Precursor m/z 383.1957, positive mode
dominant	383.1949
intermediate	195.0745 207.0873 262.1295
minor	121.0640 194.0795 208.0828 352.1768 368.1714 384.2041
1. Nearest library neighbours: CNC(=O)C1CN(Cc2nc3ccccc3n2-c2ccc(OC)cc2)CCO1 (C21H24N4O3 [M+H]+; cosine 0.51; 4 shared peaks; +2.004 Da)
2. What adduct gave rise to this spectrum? [M]+
3. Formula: C20H25N5O3
4. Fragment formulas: 352.1768 C19H22N5O2+; 262.1295 C12H16N5O2+; 208.0828 C8H10N5O2+; 207.0873 C9H11N4O2+; 195.0745 C7H9N5O2+
5. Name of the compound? 8-{4-[(2-methoxyphenyl)methyl]piperidin-1-yl}-3,7-dimethyl-2,3,6,7-tetrahydro-1H-purine-2,6-dione
6. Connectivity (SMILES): COc1ccccc1CC1CCN(c2nc3c(c(=O)[nH]c(=O)n3C)n2C)CC1
7. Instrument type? Orbitrap ID-X
8. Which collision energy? 20% (normalized)
